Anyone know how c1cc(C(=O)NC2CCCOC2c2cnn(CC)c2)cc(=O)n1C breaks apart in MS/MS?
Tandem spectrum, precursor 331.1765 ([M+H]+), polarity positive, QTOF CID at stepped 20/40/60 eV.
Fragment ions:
mass = 80.0503 81.0458 108.0448 109.0766 123.0923 136.0398 151.0881 153.0666 179.1191 217.0978 235.1086 331.1780
intensity = 5 5 4 18 5 6 9 5 100 3 12 8
label = [C5H6N+] [C4H5N2+] [C6H6NO+] [C6H9N2+] [C7H11N2+] [C7H6NO2+] [C8H11N2O+] [C7H9N2O2+] [C10H15N2O+] [C12H13N2O2+] [C12H15N2O3+] [C17H23N4O3+]
CCS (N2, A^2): 177.8
